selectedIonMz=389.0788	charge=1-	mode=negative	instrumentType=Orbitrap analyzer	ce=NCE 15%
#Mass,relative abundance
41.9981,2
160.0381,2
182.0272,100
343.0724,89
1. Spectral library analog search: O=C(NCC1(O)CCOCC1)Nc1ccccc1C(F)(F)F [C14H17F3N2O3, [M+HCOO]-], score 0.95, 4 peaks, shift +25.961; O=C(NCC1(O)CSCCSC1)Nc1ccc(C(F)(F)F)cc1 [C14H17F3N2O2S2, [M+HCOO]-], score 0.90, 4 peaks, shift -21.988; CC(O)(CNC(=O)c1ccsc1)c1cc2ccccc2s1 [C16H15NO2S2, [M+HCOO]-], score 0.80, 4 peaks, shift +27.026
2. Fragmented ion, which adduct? [M+HCOO]-
3. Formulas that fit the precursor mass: C15H15F3N2O2S (-0.1 ppm), C10H21N2O7PS (-0.3 ppm), C10H13FN8O3S (-2.7 ppm), C19H17ClO4 (-2.7 ppm), C13H20F3O3PS (-4.9 ppm); 56 CHNOPSFCl formulas within 5 ppm
4. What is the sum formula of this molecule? C15H15F3N2O2S
5. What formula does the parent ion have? C16H16F3N2O4S-
6. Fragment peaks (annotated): 343.0724 C15H14F3N2O2S-
7. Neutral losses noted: CH2O2 (formic acid from the adduct) to 343.0724
8. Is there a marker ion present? 41.9981 = cyanate
9. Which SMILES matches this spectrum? c1cc(NC(=O)NCC(C)(O)c2cccs2)cc(C(F)(F)F)c1
